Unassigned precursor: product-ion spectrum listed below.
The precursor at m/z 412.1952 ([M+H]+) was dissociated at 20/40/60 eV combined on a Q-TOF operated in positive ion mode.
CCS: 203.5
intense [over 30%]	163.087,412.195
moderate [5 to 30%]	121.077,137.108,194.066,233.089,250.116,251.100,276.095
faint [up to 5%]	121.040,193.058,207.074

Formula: C22H23F2N5O
Smiles: CC1CCCc2ncc(C(=O)NC3CCc4nc(-c5ccc(F)cc5F)cn4C3)n21
